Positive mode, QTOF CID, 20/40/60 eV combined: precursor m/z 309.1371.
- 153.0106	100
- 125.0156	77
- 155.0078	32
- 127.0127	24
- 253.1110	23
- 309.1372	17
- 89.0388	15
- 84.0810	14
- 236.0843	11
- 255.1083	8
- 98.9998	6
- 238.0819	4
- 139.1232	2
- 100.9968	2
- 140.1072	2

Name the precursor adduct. [M+H]+
Identify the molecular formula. C16H21ClN2O2
Formula, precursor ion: C16H22ClN2O2+
Which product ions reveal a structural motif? 125.0156 = chlorobenzyl; 84.0810 = tetrahydropyridinium (piperidine type)
Rings/DBs: 7
Canonical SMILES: c1(C)c(Cl)cccc1C(=O)N1CCCC(NC(=O)CC)C1
What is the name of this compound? N-[1-(3-chloro-2-methylbenzoyl)piperidin-3-yl]propanamide
